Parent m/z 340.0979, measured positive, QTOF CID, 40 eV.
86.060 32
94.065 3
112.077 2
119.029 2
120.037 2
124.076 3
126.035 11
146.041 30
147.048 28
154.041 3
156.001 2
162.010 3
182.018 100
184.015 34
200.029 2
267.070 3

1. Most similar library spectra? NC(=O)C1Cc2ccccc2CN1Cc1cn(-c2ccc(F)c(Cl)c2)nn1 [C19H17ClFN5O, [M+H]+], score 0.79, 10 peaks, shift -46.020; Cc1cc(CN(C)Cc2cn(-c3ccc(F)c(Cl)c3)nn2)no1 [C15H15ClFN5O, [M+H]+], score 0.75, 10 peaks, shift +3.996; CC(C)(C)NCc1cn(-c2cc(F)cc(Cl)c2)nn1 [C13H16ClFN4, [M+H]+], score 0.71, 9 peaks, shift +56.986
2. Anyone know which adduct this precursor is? [M+H]+
3. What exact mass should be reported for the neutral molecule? 339.0898
4. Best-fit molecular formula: C14H15ClFN5O2
5. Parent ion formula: C14H16ClFN5O2+
6. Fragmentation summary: 86.060 C4H8NO+
7. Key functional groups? amide; tertiary amine; benzene ring; morpholine; aryl fluoride; aryl chloride
8. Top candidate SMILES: c1c(-n2cc(CN3CCOCC3C(N)=O)nn2)ccc(F)c1Cl
